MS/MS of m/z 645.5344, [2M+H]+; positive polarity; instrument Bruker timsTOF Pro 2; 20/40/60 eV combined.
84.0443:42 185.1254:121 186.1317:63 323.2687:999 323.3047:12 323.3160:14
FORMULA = C19H34N2O2
SMILES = CC(CCC1CCCCC1)NC1CCC(=O)NC1C1CCCO1
NAME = 5-[(4-cyclohexylbutan-2-yl)amino]-6-(oxolan-2-yl)piperidin-2-one
